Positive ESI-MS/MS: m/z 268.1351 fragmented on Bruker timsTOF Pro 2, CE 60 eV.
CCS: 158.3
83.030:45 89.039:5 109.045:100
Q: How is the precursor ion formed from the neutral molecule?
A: [M+H]+
Q: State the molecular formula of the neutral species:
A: C14H18FNO3
Q: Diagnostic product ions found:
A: 109.045 = fluorobenzyl
Q: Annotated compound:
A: 2-{[(3-fluorophenyl)methyl][(oxolan-2-yl)methyl]amino}acetic acid
Q: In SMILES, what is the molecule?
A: O=C(O)CN(Cc1cccc(F)c1)CC1CCCO1
